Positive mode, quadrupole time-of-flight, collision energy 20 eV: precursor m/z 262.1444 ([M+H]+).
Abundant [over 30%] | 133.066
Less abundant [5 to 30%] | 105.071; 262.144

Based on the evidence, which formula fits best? C15H19NO3
How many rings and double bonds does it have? 7
Putative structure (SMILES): Cc1cccc(C(=O)N(CC(=O)O)CC2CC2)c1C
